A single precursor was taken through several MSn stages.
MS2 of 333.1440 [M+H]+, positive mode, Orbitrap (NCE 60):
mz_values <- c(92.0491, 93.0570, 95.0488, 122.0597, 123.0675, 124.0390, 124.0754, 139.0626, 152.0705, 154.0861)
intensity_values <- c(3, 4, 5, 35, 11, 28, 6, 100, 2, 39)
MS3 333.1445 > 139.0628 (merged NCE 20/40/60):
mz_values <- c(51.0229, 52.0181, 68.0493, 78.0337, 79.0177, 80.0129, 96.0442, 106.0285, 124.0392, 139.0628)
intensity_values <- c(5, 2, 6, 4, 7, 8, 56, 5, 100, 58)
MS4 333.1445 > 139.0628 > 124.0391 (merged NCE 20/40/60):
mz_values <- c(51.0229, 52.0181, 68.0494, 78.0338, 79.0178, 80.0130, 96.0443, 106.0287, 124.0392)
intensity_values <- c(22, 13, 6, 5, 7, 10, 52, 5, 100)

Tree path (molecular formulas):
C17H21N2O5+ -(C10H12NO3)-> C7H9NO2+ -(CH3)-> C6H6NO2+
Formula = C17H20N2O5
Class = Benzenoids > Benzene and substituted derivatives
Name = 1,3-bis(2,4-dimethoxyphenyl)urea
Smiles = COc1ccc(NC(=O)Nc2ccc(OC)cc2OC)c(OC)c1
